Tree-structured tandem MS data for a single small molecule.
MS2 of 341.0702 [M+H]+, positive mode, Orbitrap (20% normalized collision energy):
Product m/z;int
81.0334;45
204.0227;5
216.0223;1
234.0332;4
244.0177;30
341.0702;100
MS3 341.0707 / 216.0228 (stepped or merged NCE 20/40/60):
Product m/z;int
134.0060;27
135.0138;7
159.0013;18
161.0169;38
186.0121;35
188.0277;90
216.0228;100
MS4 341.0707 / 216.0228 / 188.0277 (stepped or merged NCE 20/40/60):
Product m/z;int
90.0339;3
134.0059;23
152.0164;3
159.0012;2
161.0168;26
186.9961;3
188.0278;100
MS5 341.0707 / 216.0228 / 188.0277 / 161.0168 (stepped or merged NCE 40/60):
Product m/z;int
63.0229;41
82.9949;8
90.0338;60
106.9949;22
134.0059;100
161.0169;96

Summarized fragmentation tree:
C16H13N4O3S+, minus C6H7NO2 gives C10H6N3OS+, minus CO gives C9H6N3S+, minus CHN gives C8H5N2S+
formula	C16H12N4O3S
smiles	O=C(Cn1cnc2c(sc3ncccc32)c1=O)NCc1ccco1
